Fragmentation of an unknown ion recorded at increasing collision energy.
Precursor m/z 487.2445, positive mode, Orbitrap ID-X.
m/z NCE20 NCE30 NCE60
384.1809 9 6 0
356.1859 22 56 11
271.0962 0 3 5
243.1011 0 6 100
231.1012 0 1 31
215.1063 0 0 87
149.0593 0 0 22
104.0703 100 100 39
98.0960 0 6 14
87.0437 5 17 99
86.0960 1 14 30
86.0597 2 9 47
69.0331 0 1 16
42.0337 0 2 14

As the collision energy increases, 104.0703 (C4H10NO2+) gives way to 243.1011 (C15H15O3+) as the dominant ion.
- What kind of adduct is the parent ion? [M+H]+
- Assign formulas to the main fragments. 356.1859 C21H26NO4+; 243.1011 C15H15O3+; 231.1012 C14H15O3+; 215.1063 C14H15O2+; 104.0703 C4H10NO2+; 98.0960 C6H12N+; 87.0437 C4H7O2+; 86.0960 C5H12N+
- Elemental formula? C26H34N2O7
- Structure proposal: C(=O)(O)CCCNC(=O)C(CC(C)C)NC(=O)COc1ccc2c3c(c(=O)oc2c1C)CCCC3
- Record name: EiM07-17383
